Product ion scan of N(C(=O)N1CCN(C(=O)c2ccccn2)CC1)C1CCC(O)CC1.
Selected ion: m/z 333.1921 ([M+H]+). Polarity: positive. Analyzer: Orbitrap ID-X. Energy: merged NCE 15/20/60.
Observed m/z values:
strong (>30%): 96.0440 [C5H6NO+] 149.0708 [C8H9N2O+] 192.1132 [C10H14N3O+]
medium (5-30%): 105.0444 [C6H5N2+] 124.0390 [C6H6NO2+] 333.1918 [C17H25N4O3+]
weak (<5%): 70.0648 [C4H8N+] 81.0695 [C6H9+]
